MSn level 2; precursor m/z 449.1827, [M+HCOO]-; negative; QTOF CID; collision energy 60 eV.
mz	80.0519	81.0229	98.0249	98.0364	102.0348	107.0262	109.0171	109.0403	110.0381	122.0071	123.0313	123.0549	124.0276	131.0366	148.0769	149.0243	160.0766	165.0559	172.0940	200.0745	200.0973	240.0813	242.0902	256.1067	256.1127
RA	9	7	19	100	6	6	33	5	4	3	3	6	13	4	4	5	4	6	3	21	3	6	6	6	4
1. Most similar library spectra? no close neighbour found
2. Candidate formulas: C23H24N4O3 (-0.8 ppm), C20H31ClF2N2S (-4.8 ppm), C15H31ClF2N4O2S (+5.1 ppm), C14H31F2N4O3PS (+5.5 ppm); 120 CHNOPSFCl formulas within 10 ppm
3. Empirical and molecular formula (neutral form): C23H24N4O3
4. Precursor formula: C24H25N4O5-
5. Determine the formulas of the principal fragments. 148.0769 C9H10NO-, 124.0276 C5H4N2O2-, 110.0381 C4H4N3O-, 109.0403 C5H5N2O-, 107.0262 C5H3N2O-, 102.0348 C7H4N-, 98.0364 C3H4N3O-, 80.0519 C5H6N-
6. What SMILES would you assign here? n1oc(C2CC(=O)N(Cc3ccccc3)C2)nc1CC(=O)NCCc1ccccc1
7. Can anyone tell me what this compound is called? 2-[5-(1-benzyl-5-oxopyrrolidin-3-yl)-1,2,4-oxadiazol-3-yl]-N-(2-phenylethyl)acetamide
